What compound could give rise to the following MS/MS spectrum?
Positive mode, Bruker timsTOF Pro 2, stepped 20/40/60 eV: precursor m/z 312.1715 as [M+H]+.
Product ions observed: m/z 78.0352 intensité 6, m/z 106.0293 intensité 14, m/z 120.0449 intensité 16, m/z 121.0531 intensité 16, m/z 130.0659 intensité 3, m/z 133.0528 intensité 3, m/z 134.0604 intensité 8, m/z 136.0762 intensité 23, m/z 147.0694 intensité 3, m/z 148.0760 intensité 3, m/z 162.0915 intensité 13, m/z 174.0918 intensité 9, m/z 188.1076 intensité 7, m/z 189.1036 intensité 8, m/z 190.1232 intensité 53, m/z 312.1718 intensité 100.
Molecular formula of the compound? C18H21N3O2
Substructure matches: amide, methoxy, aniline nitrogen, benzene ring, pyridine, piperidine
Suggested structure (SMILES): C1CN(c2ccccc2OC)CCC1NC(=O)c1cccnc1
Library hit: N-[1-(2-methoxyphenyl)piperidin-4-yl]pyridine-3-carboxamide
